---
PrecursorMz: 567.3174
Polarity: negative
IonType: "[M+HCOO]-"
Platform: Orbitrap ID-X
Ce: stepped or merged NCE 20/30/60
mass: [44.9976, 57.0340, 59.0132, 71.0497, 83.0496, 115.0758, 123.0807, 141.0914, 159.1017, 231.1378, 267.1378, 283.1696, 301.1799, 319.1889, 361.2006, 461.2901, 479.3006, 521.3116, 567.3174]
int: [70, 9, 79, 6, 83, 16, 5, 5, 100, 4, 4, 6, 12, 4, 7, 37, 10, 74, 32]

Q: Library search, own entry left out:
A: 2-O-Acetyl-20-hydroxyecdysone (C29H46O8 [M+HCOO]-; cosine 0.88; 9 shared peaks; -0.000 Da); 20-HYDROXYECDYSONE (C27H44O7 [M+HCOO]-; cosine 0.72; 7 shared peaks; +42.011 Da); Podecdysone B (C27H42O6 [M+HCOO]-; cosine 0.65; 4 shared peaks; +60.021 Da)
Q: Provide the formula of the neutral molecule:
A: C29H46O8
Q: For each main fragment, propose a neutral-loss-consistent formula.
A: 521.3116 C29H45O8-; 159.1017 C8H15O3-; 83.0496 C5H7O-; 59.0132 C2H3O2-; 44.9976 CHO2-
Q: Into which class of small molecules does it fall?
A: Steroids and steroid derivatives
Q: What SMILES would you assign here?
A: CC(=O)OC1CC2C(=O)C=C3C(CCC4(C)C(C(C)(O)C(O)CCC(C)(C)O)CCC34O)C2(C)CC1O
Q: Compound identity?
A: 3-O-Acetyl-20-hydroxyecdysone
